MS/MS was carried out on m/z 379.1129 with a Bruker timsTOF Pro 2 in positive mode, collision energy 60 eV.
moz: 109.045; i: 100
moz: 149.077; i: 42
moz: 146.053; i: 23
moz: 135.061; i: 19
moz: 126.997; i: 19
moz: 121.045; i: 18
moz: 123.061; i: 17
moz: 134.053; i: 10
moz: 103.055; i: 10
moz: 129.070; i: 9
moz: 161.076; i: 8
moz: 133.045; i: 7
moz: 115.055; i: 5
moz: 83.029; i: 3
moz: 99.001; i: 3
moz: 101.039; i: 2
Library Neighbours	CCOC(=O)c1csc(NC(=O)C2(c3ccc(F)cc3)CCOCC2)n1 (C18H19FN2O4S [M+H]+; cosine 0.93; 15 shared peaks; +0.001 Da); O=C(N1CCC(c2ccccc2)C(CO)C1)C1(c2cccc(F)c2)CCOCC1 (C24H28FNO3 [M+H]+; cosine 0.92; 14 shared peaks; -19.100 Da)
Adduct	[M+H]+
Formula	C18H19FN2O4S
Fragments	149.077 C10H10F+, 146.053 C10H7F+, 135.061 C9H8F+, 134.053 C9H7F+, 123.061 C8H8F+, 121.045 C8H6F+, 109.045 C7H6F+, 103.055 C8H7+
Smiles	CCOC(=O)c1csc(NC(=O)C2(c3cccc(F)c3)CCOCC2)n1
Name	ethyl 2-[4-(3-fluorophenyl)oxane-4-amido]-1,3-thiazole-4-carboxylate
